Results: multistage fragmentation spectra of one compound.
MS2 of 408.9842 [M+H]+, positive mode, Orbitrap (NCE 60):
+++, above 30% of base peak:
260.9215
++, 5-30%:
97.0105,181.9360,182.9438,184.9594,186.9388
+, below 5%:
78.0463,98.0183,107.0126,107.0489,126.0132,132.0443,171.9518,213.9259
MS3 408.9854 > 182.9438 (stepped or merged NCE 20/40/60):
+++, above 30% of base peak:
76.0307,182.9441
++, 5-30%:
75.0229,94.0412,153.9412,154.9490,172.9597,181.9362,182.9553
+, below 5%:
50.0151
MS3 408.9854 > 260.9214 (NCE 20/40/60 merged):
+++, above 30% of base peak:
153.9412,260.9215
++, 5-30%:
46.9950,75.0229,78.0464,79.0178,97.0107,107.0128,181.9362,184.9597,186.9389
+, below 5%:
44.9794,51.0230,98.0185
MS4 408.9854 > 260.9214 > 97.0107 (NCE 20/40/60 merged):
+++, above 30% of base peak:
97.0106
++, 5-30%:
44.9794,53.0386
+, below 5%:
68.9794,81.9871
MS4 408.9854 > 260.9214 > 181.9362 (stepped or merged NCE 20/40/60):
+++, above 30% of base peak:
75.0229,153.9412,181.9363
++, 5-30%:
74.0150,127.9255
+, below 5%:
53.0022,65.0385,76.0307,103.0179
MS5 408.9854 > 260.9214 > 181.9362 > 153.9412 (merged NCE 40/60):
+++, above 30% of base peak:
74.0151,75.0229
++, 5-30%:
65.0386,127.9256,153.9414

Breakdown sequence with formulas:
C16H14BrN2O4S+ -(C9H10N2O3S)-> C7H4BrO+
C16H14BrN2O4S+ -(C8H8N2O)-> C8H6BrO3S+ -(CH3O2S)-> C7H3BrO+ -(CO)-> C6H3Br+
{"formula": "C16H13BrN2O4S", "smiles": "CS(=O)(=O)c1ccc(Br)c(C(=O)Nc2ccc3c(c2)C(=O)NC3)c1"}
